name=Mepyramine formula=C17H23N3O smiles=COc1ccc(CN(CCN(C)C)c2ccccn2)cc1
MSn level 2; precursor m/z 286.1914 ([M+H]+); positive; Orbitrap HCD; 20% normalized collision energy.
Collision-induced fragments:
        mz norm. int. assignment
================================
  286.1923          3 C17H24N3O+
  241.1343         38 C15H17N2O+
  121.0652        100     C8H9O+
